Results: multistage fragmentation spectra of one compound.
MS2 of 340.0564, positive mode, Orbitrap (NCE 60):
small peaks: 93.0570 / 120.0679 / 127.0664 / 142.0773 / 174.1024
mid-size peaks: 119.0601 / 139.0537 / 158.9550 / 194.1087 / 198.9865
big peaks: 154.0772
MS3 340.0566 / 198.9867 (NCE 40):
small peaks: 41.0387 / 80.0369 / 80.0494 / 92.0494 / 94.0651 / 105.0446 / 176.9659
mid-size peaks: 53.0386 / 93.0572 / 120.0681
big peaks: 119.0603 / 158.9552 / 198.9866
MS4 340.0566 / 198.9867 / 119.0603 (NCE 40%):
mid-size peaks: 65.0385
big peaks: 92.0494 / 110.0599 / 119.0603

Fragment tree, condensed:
C13H16BrFN5+, minus C6H8FN3 gives C7H8BrN2+, minus BrH gives C7H7N2+
1. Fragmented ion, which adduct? [M+H]+
2. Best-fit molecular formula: C13H15BrFN5
3. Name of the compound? 4-{3-[(4-bromo-1H-pyrazol-1-yl)methyl]azetidin-1-yl}-6-ethyl-5-fluoropyrimidine
4. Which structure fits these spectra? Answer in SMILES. c1nc(CC)c(F)c(N2CC(Cn3cc(Br)cn3)C2)n1
